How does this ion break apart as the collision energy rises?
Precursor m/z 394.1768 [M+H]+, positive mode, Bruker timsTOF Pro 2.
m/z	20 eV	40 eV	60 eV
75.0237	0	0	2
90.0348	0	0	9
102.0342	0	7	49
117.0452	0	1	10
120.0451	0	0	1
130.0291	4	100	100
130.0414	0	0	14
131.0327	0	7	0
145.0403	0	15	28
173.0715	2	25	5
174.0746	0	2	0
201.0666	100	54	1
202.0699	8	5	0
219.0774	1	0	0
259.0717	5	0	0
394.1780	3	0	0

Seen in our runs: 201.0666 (C11H9N2O2+) tops the low-energy scan, 130.0291 (C8H4NO+) tops the high-energy scan.
1. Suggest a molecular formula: C22H23N3O4
2. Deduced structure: CCc1cccc(C)c1NC(=O)COC(=O)c1nn(CC)c(=O)c2ccccc12
